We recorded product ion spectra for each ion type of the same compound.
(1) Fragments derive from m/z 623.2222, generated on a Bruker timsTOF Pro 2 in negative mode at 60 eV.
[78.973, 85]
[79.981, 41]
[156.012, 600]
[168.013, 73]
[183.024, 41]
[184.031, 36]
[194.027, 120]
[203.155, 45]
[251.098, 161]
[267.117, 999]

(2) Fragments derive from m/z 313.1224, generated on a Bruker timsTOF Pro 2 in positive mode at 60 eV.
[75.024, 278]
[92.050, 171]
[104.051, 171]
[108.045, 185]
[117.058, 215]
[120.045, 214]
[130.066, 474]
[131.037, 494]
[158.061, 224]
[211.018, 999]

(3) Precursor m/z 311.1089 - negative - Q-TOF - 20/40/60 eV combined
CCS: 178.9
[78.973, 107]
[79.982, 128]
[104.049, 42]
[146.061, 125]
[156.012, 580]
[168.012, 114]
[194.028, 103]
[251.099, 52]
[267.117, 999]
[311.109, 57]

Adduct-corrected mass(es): 312.1147 from 623.2222 as [2M-H]-, 312.1151 from 313.1224 as [M+H]+, 312.1162 from 311.1089 as [M-H]-.
Formula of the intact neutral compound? C14H20N2O4S
Fragment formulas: from the [M-H]- precursor, 267.117 C13H19N2O2S-; 168.012 C7H6NO2S-; 146.061 C9H8NO-; 79.982 H2NO2S-; 78.973 HNO2S-
What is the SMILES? NS(=O)(=O)c1ccc(N2CCCCCCC2)c(C(=O)O)c1
What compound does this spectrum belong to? 2-(azocan-1-yl)-5-sulfamoylbenzoic acid
